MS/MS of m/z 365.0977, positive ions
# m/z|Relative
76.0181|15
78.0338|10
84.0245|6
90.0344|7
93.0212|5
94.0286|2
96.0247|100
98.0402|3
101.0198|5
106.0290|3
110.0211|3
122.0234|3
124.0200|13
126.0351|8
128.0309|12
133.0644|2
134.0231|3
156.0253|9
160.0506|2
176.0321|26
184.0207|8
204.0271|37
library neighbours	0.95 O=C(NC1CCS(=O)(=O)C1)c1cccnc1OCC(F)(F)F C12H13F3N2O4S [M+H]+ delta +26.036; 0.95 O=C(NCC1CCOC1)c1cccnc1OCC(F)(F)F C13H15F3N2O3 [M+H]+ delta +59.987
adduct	[M+H]+
formula	C15H11F3N6O2
smiles	O=C(Nc1cccc(-n2cnnn2)c1)c1cccnc1OCC(F)(F)F
instrument	Bruker timsTOF Pro 2
collision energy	60 eV
ccs	185.7
